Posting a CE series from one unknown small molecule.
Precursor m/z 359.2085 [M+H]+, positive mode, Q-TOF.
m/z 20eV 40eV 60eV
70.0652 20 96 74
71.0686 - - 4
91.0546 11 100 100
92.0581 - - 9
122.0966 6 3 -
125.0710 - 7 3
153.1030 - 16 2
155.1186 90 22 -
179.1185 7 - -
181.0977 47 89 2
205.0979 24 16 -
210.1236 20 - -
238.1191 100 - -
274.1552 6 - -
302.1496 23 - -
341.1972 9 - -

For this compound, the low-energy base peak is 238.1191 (C11H16N3O3+) and the high-energy base peak is 91.0546 (C7H7+).
What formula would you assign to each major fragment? 302.1496 C16H20N3O3+; 238.1191 C11H16N3O3+; 210.1236 C10H16N3O2+; 205.0979 C11H13N2O2+; 181.0977 C9H13N2O2+; 155.1186 C8H15N2O+; 153.1030 C8H13N2O+; 91.0546 C7H7+
What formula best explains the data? C19H26N4O3
Give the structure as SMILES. CN(Cc1ccccc1)C(=O)CNC(=O)N1CCCC1C(=O)NC1CC1
